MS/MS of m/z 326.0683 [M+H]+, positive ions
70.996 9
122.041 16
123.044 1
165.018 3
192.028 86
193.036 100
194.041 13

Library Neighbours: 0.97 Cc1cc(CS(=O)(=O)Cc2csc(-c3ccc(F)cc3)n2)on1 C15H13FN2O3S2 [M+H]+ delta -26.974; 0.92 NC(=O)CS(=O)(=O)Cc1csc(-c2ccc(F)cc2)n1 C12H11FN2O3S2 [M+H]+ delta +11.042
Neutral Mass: 325.0606
Formula: C15H16FNO2S2
Precursor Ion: C15H17FNO2S2+
Fragments: 192.028 C10H7FNS+
Smiles: O=S(=O)(Cc1csc(-c2ccccc2F)n1)C1CCCC1
Instrument: Bruker timsTOF Pro 2
Collision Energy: 40 eV
Ccs: 170.4
